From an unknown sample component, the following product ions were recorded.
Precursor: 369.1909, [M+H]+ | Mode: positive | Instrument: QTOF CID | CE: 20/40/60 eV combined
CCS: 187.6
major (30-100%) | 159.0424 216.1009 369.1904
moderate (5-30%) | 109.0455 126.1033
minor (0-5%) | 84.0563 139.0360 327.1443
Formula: C18H23F3N4O
Groups: amide; tertiary amine; benzene ring; pyrazole; trifluoromethyl
Smiles: CC(C(=O)Nc1ccnn1C(C)C)N(C)Cc1ccc(C(F)(F)F)cc1
